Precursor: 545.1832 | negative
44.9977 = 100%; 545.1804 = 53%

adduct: [M+HCOO]-
neutral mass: 500.1844
formula: C25H31F3O5S
precursor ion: C26H32F3O7S-
fragments: 44.9977 CHO2-
smiles: CCC(=O)OC1(C(=O)SCF)C(C)CC2C3CC(F)C4=CC(=O)C=CC4(C)C3(F)C(O)CC21C
name: Fluticasone propionate
instrument: Orbitrap ID-X
collision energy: NCE 15
